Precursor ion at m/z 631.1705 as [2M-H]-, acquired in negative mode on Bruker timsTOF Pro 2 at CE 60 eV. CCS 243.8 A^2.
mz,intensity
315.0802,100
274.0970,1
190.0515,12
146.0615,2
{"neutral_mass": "316.0882", "formula": "C16H16N2O3S", "groups": "carboxylic acid, amide, benzene ring, thiazole", "smiles": "O=C(O)CCc1ccc(NC(=O)c2csc(C3CC3)n2)cc1", "name": "3-[4-(2-cyclopropyl-1,3-thiazole-4-amido)phenyl]propanoic acid"}
